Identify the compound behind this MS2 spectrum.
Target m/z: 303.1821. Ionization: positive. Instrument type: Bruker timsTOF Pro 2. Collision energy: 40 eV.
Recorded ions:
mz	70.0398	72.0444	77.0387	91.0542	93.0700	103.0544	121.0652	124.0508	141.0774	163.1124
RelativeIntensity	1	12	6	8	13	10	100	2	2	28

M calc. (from [M+H]+): 303.1821 - 1.0073 = 302.1748 Da
Mass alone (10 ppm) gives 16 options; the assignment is C16H22N4O2, error +1.8 ppm, RDBE 8.
The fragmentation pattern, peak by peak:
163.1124 C11H15O+, loss of C5H8N4O
121.0652 C8H9O+, loss of C8H14N4O
103.0544 C8H7+, loss of C8H16N4O2
93.0700 C7H9+, loss of C9H14N4O2
91.0542 C7H7+, loss of C9H16N4O2; benzyl/tropylium
77.0387 C6H5+, loss of C10H18N4O2; phenyl
72.0444 C3H6NO+, loss of C13H17N3O
Give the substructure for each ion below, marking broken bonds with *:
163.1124 *C(C)c1cccc(OC(C)C)c1
103.0544 *c1cccc(C(*)C)c1
77.0387 *c1cccc(*)c1
The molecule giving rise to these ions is O(c1cccc(C(C)NC(=O)CCn2cncn2)c1)C(C)C (C16H22N4O2).
A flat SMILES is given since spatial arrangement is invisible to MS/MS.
